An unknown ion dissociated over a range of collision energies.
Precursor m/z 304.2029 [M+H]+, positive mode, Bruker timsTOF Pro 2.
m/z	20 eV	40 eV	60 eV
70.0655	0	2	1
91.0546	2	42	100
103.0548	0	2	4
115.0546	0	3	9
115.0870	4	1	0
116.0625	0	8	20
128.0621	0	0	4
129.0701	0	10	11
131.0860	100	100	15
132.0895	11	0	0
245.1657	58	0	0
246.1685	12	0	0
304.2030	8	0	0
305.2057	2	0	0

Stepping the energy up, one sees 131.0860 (C10H11+) lose its lead to 91.0546 (C7H7+).
FRAGMENTS	245.1657 C15H21N2O+, 131.0860 C10H11+, 129.0701 C10H9+, 116.0625 C9H8+, 91.0546 C7H7+
FORMULA	C17H25N3O2
SMILES	CC(C)(CC(N)=O)NCC(=O)NC(c1ccccc1)C1CC1
